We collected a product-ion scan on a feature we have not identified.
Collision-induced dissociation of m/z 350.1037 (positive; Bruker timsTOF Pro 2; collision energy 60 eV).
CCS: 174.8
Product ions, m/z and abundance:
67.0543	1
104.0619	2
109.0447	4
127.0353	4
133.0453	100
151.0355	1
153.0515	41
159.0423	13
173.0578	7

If [M+H]+ is correct, the neutral compound is 350.1037 - 1.0073 = 349.0964 Da.
Elemental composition C15H18F3NO3S (+1.4 ppm, RDBE 6), picked from 91 formulas within 10 ppm.
How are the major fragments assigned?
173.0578 C9H8F3+, loss of C6H11NO3S
159.0423 C8H6F3+, loss of C7H13NO3S
153.0515 C9H7F2+, loss of C6H12FNO3S
133.0453 C9H6F+, loss of C6H13F2NO3S
109.0447 C7H6F+, loss of C8H13F2NO3S
Fragment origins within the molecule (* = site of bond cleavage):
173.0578 *CCc1cccc(C(F)(F)F)c1
159.0423 *Cc1cccc(C(F)(F)F)c1
The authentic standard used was N-(1,1-dioxo-1lambda6-thian-4-yl)-3-[3-(trifluoromethyl)phenyl]propanamide, C15H18F3NO3S, SMILES O=C(CCc1cccc(C(F)(F)F)c1)NC1CCS(=O)(=O)CC1.
